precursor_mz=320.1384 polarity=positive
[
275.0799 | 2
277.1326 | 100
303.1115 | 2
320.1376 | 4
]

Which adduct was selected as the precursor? [M+H]+. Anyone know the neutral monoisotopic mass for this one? 319.1308. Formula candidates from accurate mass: C14H17F4N3O (+1.1 ppm), C12H22F4NO2P (-4.1 ppm), C8H23Cl2N7O2 (+6.6 ppm), C14H17N5O4 (+9.6 ppm); 43 CHNOPSFCl formulas within 10 ppm. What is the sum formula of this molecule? C14H17F4N3O. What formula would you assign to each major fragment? 277.1326 C13H17F4N2+. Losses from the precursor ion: CHNO (isocyanic acid) to 277.1326. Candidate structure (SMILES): NC(=O)N1CCCN(Cc2ccc(F)cc2C(F)(F)F)CC1. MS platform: Bruker timsTOF Pro 2. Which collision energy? 20 eV. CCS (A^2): 161.7.
